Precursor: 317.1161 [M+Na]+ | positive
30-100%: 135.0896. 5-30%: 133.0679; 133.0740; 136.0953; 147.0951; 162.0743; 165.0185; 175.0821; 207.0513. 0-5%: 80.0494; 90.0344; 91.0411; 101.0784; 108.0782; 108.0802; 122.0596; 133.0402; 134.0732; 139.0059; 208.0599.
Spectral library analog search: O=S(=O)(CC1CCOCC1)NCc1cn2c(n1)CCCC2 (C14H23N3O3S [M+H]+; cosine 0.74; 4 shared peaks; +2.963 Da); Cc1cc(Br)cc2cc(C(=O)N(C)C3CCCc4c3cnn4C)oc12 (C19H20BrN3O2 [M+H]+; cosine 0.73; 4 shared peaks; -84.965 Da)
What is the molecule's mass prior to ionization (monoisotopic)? 294.1263
Assigned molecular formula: C12H18N6OS
Precursor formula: C12H18N6NaOS+
IHD? 7
Substructure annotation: amide, nitrile, thioether
Please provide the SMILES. CCN(CC(C)C#N)C(=O)CSc1nnnn1C1CC1
Which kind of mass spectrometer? Bruker timsTOF Pro 2
CE: 40 eV
Collision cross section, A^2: 169.6
